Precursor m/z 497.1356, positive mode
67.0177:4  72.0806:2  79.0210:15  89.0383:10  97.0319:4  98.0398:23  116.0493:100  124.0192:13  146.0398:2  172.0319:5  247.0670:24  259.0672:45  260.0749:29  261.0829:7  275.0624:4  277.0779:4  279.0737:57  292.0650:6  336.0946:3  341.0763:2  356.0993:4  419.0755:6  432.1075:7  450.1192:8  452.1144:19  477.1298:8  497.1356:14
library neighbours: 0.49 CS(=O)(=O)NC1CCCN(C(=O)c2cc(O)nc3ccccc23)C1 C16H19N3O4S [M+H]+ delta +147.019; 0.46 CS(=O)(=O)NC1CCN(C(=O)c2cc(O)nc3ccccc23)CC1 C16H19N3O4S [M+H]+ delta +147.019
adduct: [M+H]+
neutral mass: 496.1271
formula: C24H16F4N6O2
smiles: C(=O)(Nc1c(C(F)(F)F)nn(Cc2ccc(C#N)cc2)c1C)c1cc(C(N)=O)nc2cc(F)ccc12
instrument: Orbitrap ID-X
collision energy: merged NCE 20/30/60
